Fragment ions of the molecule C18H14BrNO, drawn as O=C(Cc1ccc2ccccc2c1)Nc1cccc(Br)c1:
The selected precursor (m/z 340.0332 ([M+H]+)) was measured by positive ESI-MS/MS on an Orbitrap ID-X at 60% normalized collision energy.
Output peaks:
(141.069,100); (93.057,32); (133.064,5)
